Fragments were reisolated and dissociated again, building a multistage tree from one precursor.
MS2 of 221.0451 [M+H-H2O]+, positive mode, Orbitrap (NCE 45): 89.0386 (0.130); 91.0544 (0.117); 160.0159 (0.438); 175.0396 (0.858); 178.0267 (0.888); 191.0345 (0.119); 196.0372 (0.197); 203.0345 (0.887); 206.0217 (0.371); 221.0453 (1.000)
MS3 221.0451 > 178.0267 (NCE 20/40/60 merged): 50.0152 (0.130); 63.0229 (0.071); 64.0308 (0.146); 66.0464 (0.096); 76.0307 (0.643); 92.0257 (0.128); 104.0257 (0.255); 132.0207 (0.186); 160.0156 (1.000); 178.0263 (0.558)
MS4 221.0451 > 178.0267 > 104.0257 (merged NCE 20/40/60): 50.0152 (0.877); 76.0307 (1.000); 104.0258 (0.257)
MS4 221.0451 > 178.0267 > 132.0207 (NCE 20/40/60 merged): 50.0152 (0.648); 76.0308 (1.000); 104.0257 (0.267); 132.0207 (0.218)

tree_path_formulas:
C11H9O5+ -(C2H3O)-> C9H6O4+ -(C2H2O3)-> C7H4O+
C11H9O5+ -(C2H3O)-> C9H6O4+ -(CH2O2)-> C8H4O2+
Q: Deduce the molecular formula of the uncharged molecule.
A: C11H10O6
Q: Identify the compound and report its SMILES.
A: COc1cc2c(c(O)c1C(=O)O)C(=O)OCC2
